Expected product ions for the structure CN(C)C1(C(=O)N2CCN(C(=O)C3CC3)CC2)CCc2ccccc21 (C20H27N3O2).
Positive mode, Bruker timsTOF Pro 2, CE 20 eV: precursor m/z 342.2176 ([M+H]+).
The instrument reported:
LARGE | 297.1603
MEDIUM | 143.0497, 155.1184, 229.1344
SMALL | 160.1129, 342.2186
